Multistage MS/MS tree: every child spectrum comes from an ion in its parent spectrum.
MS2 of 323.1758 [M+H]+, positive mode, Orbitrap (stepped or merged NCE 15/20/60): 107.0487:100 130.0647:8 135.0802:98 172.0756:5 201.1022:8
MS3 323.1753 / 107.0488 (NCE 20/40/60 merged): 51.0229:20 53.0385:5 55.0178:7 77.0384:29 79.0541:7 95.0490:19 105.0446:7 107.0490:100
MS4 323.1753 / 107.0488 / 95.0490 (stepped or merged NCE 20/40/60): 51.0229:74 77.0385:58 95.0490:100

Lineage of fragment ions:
C20H23N2O2+, minus C13H16N2O gives C7H7O+, minus C gives C6H7O+
{"formula": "C20H22N2O2", "smiles": "CCOc1ccc(CNC(=O)CCc2cccc3[nH]ccc23)cc1", "name": "N-[(4-ETHOXYPHENYL)METHYL]-3-(1H-INDOL-4-YL)PROPANAMIDE"}
